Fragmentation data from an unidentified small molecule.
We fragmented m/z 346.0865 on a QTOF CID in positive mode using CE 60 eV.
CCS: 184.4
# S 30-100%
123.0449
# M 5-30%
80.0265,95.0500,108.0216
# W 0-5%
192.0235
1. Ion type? [M+H]+
2. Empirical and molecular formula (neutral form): C16H15N3O4S
3. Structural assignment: CCc1occc1C(=O)Nc1nc(-c2c[nH]c(C(=O)OC)c2)cs1
